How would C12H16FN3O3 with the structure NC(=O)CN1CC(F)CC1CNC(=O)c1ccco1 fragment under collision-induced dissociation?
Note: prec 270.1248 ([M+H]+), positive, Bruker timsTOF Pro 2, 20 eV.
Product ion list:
>30%: 225.104 [C11H14FN2O2+] / 270.126 [C12H17FN3O3+]
5-30%: 94.066 / 159.093 [C7H12FN2O+]
<5%: 114.072 [C6H9FN+] / 139.087 / 205.098
CCS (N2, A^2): 156.0
